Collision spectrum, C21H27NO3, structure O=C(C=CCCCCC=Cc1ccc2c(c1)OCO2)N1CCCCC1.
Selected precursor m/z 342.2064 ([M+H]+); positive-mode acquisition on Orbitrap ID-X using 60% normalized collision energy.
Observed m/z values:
x: [69.070,77.038,79.054,84.080,86.096,91.054,98.096,103.054,112.075,117.070,124.112,129.070,131.049,135.044,138.091,157.065]
rel_int: [18,4,10,7,18,3,5,19,3,3,3,6,23,100,16,4]
